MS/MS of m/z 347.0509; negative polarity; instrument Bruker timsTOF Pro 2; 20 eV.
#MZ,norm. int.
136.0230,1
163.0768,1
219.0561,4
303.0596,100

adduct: [M-H]-
neutral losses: CO2 (carbon dioxide) to 303.0596
formula: C16H13FN2O4S
name: 5-{[1-(2-fluorophenyl)-2-oxopyrrolidin-3-yl]carbamoyl}thiophene-2-carboxylic acid
smiles: C(=O)(O)c1ccc(C(=O)NC2CCN(c3ccccc3F)C2=O)s1
